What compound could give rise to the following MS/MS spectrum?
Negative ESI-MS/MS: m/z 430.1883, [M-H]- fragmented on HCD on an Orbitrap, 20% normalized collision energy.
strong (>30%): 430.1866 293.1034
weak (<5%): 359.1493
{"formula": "C24H25N5O3", "smiles": "C=CC(=O)N1CCCC(n2nc(-c3ccc(Oc4ccccc4)cc3)c(C(N)=O)c2N)C1", "name": "Btk inhibitor 2"}
